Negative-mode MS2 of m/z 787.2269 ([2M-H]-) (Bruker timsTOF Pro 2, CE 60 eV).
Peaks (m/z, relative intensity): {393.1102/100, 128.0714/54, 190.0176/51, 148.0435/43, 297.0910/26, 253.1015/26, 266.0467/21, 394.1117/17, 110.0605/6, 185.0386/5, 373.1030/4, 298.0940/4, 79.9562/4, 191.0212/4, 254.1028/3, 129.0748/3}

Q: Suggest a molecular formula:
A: C16H21F3N2O4S
Q: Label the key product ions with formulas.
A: 266.0467 C10H11F3NO2S-; 253.1015 C12H17N2O2S-; 148.0435 C5H10NO2S-; 128.0714 C6H10NO2-; 110.0605 C6H8NO-
Q: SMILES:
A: O=C(O)C1CCN(S(=O)(=O)N(CCC(F)(F)F)Cc2ccccc2)CC1
